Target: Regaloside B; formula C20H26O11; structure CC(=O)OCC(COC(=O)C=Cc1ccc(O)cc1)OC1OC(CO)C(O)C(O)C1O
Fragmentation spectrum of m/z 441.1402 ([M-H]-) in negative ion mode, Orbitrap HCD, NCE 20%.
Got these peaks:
441.1401 100 C20H25O11-
399.1292 14 C18H23O10-
381.1187 67 C18H21O9-
163.0392 55 C9H7O3-
145.0287 54 C9H5O2-
59.0132 8 C2H3O2-
